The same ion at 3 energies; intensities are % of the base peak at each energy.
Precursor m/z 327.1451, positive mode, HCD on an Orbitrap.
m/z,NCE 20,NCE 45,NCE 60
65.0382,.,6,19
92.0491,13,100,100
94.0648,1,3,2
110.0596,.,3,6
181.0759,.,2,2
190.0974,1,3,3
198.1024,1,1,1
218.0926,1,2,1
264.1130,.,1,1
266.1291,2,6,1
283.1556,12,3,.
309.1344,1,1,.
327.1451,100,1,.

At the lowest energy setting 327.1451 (C17H19N4O3+) is the base peak; at the highest, 92.0491 (C6H6N+) is.
Adduct: [M+H]+
Fragments: 283.1556 C16H19N4O+, 92.0491 C6H6N+
Formula: C17H18N4O3
Smiles: O=C(NCc1ccnc(N2CCCC2=O)c1)OCc1cccnc1
